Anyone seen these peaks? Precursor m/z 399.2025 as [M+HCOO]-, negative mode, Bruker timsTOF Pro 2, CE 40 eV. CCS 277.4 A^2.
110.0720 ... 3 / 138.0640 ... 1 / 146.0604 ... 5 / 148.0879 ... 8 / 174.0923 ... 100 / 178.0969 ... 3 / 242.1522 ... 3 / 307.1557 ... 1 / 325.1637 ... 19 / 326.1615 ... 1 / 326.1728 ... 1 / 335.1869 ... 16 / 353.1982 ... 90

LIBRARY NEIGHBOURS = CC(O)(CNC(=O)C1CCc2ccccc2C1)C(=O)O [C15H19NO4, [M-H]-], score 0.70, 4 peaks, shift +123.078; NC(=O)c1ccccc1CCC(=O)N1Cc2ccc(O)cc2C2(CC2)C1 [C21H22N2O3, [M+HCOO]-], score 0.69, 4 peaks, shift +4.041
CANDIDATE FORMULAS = C19H30O6 (+0.2 ppm), C20H26N4O2 (-3.6 ppm), C15H29F3N4S (-6.2 ppm), C10H27FN10OS (-8.8 ppm); 36 CHNOPSFCl formulas within 10 ppm
FORMULA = C20H26N4O2
FRAGMENTS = 353.1982 C20H25N4O2-, 335.1869 C20H23N4O-, 174.0923 C11H12NO-, 148.0879 C8H10N3-, 146.0604 C9H8NO-
SMILES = Cn1cnnc1C1CC(O)C(CNC(=O)c2cccc(C3CCC3)c2)C1
